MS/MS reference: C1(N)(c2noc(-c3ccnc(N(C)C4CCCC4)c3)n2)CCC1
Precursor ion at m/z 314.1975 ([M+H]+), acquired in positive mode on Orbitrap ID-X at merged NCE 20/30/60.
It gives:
42.0338	12	C2H4N+
69.0697	7	C5H9+
70.0650	48	C4H8N+
80.0493	32	C5H6N+
107.0602	10	C6H7N2+
108.0681	27	C6H8N2+
125.0708	5	C6H9N2O+
134.0712	4
135.0552	25
140.0580	5
177.0773	100	C8H9N4O+
229.1088	5	C12H13N4O+
245.1399	87	C13H17N4O+
246.1353	3	C12H16N5O+
297.1714	3	C17H21N4O+
314.1979	10	C17H24N5O+
